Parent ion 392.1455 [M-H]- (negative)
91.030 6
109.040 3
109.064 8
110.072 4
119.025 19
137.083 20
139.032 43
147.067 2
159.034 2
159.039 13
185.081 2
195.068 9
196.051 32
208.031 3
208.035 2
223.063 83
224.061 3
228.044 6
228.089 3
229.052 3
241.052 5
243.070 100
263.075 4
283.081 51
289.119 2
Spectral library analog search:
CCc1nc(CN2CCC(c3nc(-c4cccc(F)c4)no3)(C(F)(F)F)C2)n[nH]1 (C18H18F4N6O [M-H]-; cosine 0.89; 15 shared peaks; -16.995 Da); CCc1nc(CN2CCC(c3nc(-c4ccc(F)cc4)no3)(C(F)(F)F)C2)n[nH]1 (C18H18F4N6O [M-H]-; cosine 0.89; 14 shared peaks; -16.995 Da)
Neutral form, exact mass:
393.1525
Possible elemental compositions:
C17H18F3N7O (+0.7 ppm), C19H27ClF3NS (+5.8 ppm), C12H29FN3O6PS (+7.4 ppm); 116 CHNOPSFCl formulas within 10 ppm
Molecular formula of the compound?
C17H18F3N7O
Fragment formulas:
283.081 C12H10F3N4O-; 243.070 C12H8FN4O-; 196.051 C11H6N3O-; 159.039 C6H5F2N2O-; 137.083 C6H9N4-
Which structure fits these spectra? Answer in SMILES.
CCc1nc(CN2CCC(c3nc(-c4ccncc4)no3)(C(F)(F)F)C2)n[nH]1
Instrument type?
Bruker timsTOF Pro 2
Which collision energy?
40 eV
Collision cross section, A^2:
183.3
